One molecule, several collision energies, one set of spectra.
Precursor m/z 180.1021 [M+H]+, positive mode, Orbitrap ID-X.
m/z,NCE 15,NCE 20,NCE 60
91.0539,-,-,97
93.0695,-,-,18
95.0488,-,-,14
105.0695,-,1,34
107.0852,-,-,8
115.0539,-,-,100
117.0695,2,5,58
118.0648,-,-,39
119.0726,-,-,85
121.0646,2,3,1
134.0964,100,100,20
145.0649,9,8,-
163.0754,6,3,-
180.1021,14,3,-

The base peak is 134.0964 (C9H12N+) when the collision energy is low and 115.0539 (C9H7+) when it is high.
Fragments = 134.0964 C9H12N+, 119.0726 C8H9N+, 118.0648 C8H8N+, 117.0695 C9H9+, 115.0539 C9H7+, 105.0695 C8H9+, 93.0695 C7H9+, 91.0539 C7H7+
Formula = C10H13NO2
Class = Organic acids and derivatives > Carboxylic acids and derivatives
Name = 3-Methyl-L-phenylalanine
Smiles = Cc1cccc(CC(N)C(=O)O)c1
